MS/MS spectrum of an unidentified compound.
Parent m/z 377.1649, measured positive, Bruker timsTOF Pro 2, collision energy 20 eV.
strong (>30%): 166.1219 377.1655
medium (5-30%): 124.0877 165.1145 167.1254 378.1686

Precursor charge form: [M+H]+. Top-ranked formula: C18H24N4O3S. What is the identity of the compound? 1-[(2,2-dimethyl-2,3-dihydro-1-benzofuran-7-yl)sulfonyl]-4-(1-methyl-1H-pyrazol-4-yl)piperazine. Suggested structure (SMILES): Cn1cc(N2CCN(S(=O)(=O)c3cccc4c3OC(C)(C)C4)CC2)cn1.
